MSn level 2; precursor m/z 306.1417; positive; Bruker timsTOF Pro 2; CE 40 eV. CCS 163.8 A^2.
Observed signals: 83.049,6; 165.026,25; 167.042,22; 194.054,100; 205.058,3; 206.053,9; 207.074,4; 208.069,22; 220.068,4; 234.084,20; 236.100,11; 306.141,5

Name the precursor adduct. [M+H]+. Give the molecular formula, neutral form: C16H17F2N3O. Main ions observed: 194.054 C9H6F2N3+, 167.042 C8H5F2N2+, 165.026 C8H3F2N2+. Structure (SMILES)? Fc1cc2ncc(N(CC3CCOC3)C3CC3)nc2cc1F.
